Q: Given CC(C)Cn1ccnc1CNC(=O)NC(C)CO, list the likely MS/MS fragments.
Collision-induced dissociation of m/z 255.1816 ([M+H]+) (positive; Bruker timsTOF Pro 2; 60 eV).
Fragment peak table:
strong (>30%): 81.0449
medium (5-30%): 80.0496 83.0607 137.1079
weak (<5%): 95.0615
